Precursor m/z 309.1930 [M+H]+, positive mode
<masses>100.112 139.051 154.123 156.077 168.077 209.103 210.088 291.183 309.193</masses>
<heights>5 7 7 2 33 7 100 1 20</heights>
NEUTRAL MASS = 308.1848
FORMULA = C15H24N4O3
FRAGMENTS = 210.088 C9H12N3O3+, 209.103 C9H13N4O2+, 168.077 C7H10N3O2+, 154.123 C9H16NO+, 139.051 C6H7N2O2+
SMILES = CCOc1cc(C(=O)NCCC(=O)NC2CCCCC2)n[nH]1
INSTRUMENT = Bruker timsTOF Pro 2
COLLISION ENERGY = 20 eV
CCS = 182.9
